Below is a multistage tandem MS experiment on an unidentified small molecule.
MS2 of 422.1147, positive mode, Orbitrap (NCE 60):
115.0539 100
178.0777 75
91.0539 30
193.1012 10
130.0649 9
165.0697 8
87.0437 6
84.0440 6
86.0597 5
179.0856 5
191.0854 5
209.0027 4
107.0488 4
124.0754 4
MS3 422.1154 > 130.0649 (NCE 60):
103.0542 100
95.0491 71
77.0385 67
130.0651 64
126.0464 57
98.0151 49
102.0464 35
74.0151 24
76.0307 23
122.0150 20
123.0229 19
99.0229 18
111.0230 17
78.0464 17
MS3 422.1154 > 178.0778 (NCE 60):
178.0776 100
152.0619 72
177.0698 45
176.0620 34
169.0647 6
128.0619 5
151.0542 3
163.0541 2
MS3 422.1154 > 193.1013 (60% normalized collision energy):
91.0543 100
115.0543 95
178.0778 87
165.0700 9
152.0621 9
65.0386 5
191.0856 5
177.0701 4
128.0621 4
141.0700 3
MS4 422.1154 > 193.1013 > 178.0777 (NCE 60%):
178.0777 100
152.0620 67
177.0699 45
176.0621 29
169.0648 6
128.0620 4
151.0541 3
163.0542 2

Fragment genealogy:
C20H19F3N3O2S+ -(C11H11F3N2O2S)-> C9H8N+
C20H19F3N3O2S+ -(C5H6F3N3O2S)-> C15H13+ -(CH3)-> C14H10+
{"adduct": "[M+H]+", "formula": "C20H18F3N3O2S", "smiles": "Cn1cc(S(=O)(=O)N2Cc3ccccc3C(c3ccccc3)C2)c(C(F)(F)F)n1"}
